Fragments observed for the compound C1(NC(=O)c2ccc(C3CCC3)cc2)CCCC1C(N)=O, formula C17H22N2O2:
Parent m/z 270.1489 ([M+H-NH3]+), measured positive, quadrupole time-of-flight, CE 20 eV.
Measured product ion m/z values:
# intense [>30%]
159.081 [C11H11O+]
# moderate [5-30%]
95.049 [C6H7O+] / 131.049 [C9H7O+] / 270.149 [C17H20NO2+]
CCS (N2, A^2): 168.1
